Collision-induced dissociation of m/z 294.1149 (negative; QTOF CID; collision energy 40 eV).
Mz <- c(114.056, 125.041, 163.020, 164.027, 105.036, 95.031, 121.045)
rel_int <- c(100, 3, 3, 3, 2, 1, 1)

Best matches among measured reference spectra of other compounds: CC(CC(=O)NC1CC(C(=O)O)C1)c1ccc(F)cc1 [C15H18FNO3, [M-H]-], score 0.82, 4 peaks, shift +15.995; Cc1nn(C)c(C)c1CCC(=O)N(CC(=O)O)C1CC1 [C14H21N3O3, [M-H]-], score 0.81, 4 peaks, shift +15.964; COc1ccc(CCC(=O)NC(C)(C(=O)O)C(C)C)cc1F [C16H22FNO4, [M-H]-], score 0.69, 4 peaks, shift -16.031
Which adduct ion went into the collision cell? [M-H]-
Formula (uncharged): C15H18FNO4
Give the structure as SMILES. COc1cccc(CCC(=O)N2CCCC2C(=O)O)c1F
Best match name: (2S)-1-[3-(2-fluoro-3-methoxyphenyl)propanoyl]pyrrolidine-2-carboxylic acid
